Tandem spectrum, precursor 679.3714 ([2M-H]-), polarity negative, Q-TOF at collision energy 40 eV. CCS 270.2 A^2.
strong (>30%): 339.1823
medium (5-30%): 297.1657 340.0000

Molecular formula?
C19H24N4O2
Ion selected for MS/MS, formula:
C38H47N8O4-
Fragment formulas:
339.1823 C19H23N4O2-
